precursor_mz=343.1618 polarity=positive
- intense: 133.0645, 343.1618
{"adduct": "[M+Na]+", "formula": "C17H24N2O4", "groups": "amide, piperidine, furan", "smiles": "CN(CC1CCCO1)C(=O)C1CCN(C(=O)c2ccoc2)CC1", "instrument": "Orbitrap ID-X", "collision_energy": "NCE 45"}
